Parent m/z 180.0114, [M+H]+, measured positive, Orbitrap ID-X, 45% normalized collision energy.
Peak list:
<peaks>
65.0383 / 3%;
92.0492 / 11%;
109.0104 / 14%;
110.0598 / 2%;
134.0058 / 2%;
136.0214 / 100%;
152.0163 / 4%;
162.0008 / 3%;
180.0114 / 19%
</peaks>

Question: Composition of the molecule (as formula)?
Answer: C8H5NO2S
Question: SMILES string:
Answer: O=C(O)c1cc2cccnc2s1
Question: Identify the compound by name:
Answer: thieno[2,3-b]pyridine-2-carboxylic acid
